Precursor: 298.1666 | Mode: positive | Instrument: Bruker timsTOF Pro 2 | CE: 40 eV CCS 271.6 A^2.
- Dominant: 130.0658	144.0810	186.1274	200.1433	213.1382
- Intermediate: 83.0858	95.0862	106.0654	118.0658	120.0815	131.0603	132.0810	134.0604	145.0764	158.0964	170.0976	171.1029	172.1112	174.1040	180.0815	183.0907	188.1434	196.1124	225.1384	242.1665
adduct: [M+H]+
formula: C16H19N5O
smiles: n1ncn(CC(=O)N2c3ccccc3C3(C)CCCCC23)n1
